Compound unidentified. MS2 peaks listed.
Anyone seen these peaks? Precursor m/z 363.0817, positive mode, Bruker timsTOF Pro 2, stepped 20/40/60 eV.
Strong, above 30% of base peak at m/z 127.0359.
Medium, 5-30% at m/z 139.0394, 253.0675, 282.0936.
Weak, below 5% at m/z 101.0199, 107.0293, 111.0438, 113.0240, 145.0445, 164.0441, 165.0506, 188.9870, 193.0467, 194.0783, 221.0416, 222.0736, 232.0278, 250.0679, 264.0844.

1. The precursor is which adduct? [M+NH4]+
2. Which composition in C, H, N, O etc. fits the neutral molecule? C14H13F2NO5S
3. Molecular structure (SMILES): COC(=O)c1ccc(S(=O)(=O)N(C)Cc2ccc(F)c(F)c2)o1
